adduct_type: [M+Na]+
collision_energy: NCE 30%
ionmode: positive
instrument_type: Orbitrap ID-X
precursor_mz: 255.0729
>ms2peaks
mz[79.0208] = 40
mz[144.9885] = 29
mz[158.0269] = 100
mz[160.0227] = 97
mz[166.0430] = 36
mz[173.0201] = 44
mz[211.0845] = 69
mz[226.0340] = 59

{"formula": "C12H12N2O3", "rdbe": "8", "groups": "carboxylic acid; methoxy; benzene ring; imidazole", "smiles": "COc1ccc(C)cc1-n1cnc(C(=O)O)c1"}
